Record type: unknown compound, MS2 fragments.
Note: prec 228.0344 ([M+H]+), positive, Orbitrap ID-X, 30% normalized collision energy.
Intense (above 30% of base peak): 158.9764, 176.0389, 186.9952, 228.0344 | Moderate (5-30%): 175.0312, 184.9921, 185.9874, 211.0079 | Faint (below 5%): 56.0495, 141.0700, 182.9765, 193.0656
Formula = C11H11Cl2N
Name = Amitifadine
Smiles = c1(Cl)cc(C23CNCC2C3)ccc1Cl
